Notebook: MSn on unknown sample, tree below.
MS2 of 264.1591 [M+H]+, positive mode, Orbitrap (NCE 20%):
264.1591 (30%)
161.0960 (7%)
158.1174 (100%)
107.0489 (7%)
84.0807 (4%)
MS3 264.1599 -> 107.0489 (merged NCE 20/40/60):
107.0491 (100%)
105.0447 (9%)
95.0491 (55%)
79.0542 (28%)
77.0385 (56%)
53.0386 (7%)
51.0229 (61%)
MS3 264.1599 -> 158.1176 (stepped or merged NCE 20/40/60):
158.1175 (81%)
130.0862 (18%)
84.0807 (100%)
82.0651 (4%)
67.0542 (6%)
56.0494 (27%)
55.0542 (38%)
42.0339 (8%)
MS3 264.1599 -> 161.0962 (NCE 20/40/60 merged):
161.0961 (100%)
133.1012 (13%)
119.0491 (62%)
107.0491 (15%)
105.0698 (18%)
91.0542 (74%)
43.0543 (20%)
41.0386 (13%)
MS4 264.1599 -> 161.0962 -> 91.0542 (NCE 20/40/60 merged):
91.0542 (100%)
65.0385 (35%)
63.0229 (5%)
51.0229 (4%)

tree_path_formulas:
C15H22NO3+ -(C8H15NO2)-> C7H7O+
C15H22NO3+ -(C7H6O)-> C8H16NO2+
C15H22NO3+ -(C4H9NO2)-> C11H13O+ -(C4H6O)-> C7H7+
What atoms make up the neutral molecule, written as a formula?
C15H21NO3
Structure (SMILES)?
CCOC(=O)CN1Cc2ccccc2OC(C)(C)C1
